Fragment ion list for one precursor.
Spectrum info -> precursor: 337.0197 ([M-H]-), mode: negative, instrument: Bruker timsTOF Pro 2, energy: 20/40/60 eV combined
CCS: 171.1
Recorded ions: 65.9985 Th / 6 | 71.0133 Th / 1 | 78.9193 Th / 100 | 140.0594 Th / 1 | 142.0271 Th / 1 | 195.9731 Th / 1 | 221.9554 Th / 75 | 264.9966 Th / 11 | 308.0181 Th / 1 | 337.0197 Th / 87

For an [M-H]- ion, the uncharged species has mass 337.0197 + 1.0073 = 338.0270 Da.
The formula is C14H15BrN2O3 (+1.1 ppm, RDBE 8).
Sub-formulas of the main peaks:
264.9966 C11H10BrN2O-, loss of C3H4O2
221.9554 C9H5BrNO-, loss of C5H9NO2
78.9193 Br-, loss of C14H14N2O3; bromide
65.9985 C3NO-, loss of C11H14BrNO2
Pieces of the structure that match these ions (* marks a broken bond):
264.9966 *N(C)Cc1ncc(-c2ccccc2Br)o1
221.9554 *c1ncc(-c2ccccc2Br)o1
65.9985 *c1cnc(*)o1
Identified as 3-({[5-(2-bromophenyl)-1,3-oxazol-2-yl]methyl}(methyl)amino)propanoic acid (C14H15BrN2O3); SMILES: CN(CCC(=O)O)Cc1ncc(-c2ccccc2Br)o1
